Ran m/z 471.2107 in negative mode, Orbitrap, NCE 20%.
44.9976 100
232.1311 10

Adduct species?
[M+HCOO]-
Exact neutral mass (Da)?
426.2128
Formula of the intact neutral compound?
C20H26N8O3
Functional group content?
methoxy, urea, benzene ring, piperazine, pyrimidine
Structure, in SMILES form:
CCn1nnc2c(N3CCN(C(=O)NCc4ccc(OC)c(OC)c4)CC3)ncnc21
